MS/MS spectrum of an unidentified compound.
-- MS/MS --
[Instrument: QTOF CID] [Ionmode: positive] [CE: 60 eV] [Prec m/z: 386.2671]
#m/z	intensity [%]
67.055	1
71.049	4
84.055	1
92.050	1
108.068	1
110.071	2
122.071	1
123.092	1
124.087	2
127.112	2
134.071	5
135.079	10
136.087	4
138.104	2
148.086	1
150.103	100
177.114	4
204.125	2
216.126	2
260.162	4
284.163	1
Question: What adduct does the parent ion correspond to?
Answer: [M+H]+
Question: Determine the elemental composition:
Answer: C20H31N7O
Question: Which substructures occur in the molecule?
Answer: piperidine, pyrimidine
Question: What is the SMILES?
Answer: n1(C)cnnc1C1CCCN(c2cc(NC3CCCOC3C(C)C)ncn2)C1
Question: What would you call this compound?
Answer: 6-[3-(4-methyl-4H-1,2,4-triazol-3-yl)piperidin-1-yl]-N-[2-(propan-2-yl)oxan-3-yl]pyrimidin-4-amine
